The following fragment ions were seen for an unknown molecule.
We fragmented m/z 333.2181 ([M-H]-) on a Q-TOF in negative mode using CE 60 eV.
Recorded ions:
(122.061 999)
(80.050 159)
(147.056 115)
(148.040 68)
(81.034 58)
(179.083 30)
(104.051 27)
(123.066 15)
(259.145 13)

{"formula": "C19H30N2O3", "smiles": "Cc1cc(C)c(C(=O)NCC2(O)CCC(C(C)(C)C)CC2)c(=O)[nH]1"}
